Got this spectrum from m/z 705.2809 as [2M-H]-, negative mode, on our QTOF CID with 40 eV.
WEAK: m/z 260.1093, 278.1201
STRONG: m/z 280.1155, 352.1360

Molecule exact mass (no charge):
353.1439
Parent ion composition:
C36H41F4N2O8-
Note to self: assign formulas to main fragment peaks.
352.1360 C18H20F2NO4-, 280.1155 C15H16F2NO2-
Formula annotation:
C18H21F2NO4
Unsaturation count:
8
Q: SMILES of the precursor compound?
C1(CN(CCC(=O)O)C(=O)C2CC2c2c(F)cccc2F)CCCO1
